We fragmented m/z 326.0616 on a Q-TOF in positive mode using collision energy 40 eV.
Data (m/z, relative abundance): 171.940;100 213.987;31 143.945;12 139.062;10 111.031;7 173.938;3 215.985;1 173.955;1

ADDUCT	[M+H]+
FORMULA	C12H16BrN5O
FRAGMENTS	213.987 C8H9BrNO+; 171.940 C5H3BrNO+; 143.945 C4H3BrN+; 139.062 C5H7N4O+; 111.031 C3H3N4O+
SMILES	CCn1cnnc1NC(=O)c1cc(Br)cn1C(C)C
